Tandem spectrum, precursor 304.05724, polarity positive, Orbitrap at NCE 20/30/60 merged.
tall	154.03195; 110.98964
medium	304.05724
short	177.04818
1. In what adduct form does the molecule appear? [M+H]+
2. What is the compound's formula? C14H13N3OS2
3. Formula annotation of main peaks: 154.03195 C7H8NOS+; 110.98964 C5H3OS+
4. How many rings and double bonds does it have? 10
5. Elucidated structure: O=C(NCCn1ccc(-c2ccsc2)n1)c1ccsc1
